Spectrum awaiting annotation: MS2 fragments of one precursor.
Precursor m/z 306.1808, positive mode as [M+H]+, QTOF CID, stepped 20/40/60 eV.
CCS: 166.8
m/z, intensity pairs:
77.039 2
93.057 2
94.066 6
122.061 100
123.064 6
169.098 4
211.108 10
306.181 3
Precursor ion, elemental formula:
C16H24N3O3+
Which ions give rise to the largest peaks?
211.108 C10H15N2O3+, 122.061 C7H8NO+, 94.066 C6H8N+
What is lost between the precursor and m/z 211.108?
C6H9N
Composition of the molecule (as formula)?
C16H23N3O3
What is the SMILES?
CC(=O)N1CCOC2CCN(C(=O)c3c(C)ccn3C)CC21
Which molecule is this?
1-[6-(1,3-dimethyl-1H-pyrrole-2-carbonyl)-octahydro-2H-pyrido[4,3-b][1,4]oxazin-4-yl]ethan-1-one
